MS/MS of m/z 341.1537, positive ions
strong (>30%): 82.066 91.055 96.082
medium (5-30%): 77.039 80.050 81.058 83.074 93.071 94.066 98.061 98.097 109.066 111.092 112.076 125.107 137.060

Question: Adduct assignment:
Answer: [M+H]+
Question: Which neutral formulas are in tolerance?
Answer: C14H18F2N6O2 (+1.5 ppm), C16H24N2O4S (+2.2 ppm), C12H24N2O9 (-5.2 ppm), C9H18F6N6O (+5.3 ppm); 60 CHNOPSFCl formulas within 10 ppm
Question: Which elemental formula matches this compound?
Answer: C16H24N2O4S
Question: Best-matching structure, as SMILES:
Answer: COc1ccc(C)cc1S(=O)(=O)N1CCOC2CCN(C)CC21
Question: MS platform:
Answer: Bruker timsTOF Pro 2
Question: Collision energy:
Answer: 60 eV
Question: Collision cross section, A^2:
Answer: 180.8
